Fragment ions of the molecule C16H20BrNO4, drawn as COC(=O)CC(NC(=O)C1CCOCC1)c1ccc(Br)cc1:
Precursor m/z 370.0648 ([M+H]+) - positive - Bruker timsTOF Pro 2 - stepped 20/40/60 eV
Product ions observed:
85.066 6 C5H9O+
91.055 5 C7H7+
92.062 5
113.060 5 C6H9O2+
130.087 13 C6H12NO2+
180.966 3 C8H6Br+
182.945 3
183.976 9 C7H7BrN+
198.976 100 C8H8BrO+
208.960 12 C9H6BrO+
240.986 15 C10H10BrO2+
296.029 9 C13H15BrNO2+
338.039 8 C15H17BrNO3+
370.066 8 C16H21BrNO4+
